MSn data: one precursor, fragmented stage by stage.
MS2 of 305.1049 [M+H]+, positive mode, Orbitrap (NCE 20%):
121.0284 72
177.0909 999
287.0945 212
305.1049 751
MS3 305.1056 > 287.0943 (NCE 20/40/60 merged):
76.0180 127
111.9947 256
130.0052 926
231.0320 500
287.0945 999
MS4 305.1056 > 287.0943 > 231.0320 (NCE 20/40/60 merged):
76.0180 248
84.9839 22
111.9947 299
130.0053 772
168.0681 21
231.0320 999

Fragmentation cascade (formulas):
C16H18ClN2O2+ -(H2O)-> C16H16ClN2O+ -(C4H8)-> C12H8ClN2O+
What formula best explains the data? C16H17ClN2O2. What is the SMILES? CCCCOc1ccc(C(=O)Nc2ccc(Cl)cn2)cc1. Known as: 4-butoxy-N-(5-chloropyridin-2-yl)benzamide.
